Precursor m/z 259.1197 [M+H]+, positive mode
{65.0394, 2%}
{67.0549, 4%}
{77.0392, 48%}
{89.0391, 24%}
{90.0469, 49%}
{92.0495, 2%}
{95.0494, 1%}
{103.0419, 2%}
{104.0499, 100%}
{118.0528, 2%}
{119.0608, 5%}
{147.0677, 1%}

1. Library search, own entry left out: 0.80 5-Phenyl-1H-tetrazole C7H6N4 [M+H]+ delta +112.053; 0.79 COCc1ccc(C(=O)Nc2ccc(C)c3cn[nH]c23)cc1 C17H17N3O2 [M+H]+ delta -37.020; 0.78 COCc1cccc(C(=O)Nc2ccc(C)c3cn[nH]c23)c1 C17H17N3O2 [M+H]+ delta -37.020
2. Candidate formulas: C13H14N4O2 (+2.9 ppm), C9H19FO7 (+3.7 ppm), C8H20FN2O4P (-7.9 ppm), C10H20F2O3S (+8.9 ppm); 16 CHNOPSFCl formulas within 10 ppm
3. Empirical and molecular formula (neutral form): C13H14N4O2
4. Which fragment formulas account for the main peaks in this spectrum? 77.0392 C6H5+; 67.0549 C5H7+
5. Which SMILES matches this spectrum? O=C(O)C1(n2nnc(-c3ccccc3)n2)CCCC1
6. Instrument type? Bruker timsTOF Pro 2
7. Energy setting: 60 eV
8. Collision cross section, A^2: 160.3
